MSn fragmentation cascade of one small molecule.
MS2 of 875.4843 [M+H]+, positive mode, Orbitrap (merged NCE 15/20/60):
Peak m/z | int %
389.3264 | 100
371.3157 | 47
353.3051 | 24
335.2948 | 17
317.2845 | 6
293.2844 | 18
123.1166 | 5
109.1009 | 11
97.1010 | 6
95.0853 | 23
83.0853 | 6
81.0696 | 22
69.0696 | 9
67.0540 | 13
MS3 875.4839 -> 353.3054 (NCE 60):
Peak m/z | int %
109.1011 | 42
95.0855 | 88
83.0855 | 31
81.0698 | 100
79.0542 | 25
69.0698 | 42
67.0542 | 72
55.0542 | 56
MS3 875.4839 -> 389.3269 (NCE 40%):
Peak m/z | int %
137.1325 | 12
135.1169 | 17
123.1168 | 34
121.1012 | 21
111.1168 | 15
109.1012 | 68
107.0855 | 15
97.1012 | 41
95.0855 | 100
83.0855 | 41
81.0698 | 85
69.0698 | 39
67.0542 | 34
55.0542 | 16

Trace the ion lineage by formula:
C40H75O20+ -(C18H30O15)-> C22H45O5+
FORMULA: C40H74O20
SMILES: CC(CCCCCC(CCCCCCCCCCCC(CC(=O)O)OC1OC(CO)C(O)C(O)C1O)OC1OC(CO)C(O)C(O)C1O)OC1OC(CO)C(O)C(O)C1O
